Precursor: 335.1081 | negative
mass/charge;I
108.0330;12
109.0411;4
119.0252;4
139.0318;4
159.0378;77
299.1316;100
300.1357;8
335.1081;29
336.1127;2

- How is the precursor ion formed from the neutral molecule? [M+Cl]-
- Molecule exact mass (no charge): 300.1398
- Which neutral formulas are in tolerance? C15H24O4S (-2.8 ppm), C13H18F2N4O2 (-3.6 ppm), C10H19F3N4O3 (-7.4 ppm), C8H18F2N6O4 (+9.8 ppm); 33 CHNOPSFCl formulas within 10 ppm
- Predicted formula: C13H18F2N4O2
- What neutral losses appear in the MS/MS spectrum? ClH (hydrogen chloride) to 299.1316
- SMILES: n1cc(NC(=O)NC2CCNC2(C)C)ccc1OC(F)F
- Instrument: Bruker timsTOF Pro 2
- Which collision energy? stepped 20/40/60 eV
- CCS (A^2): 256.7
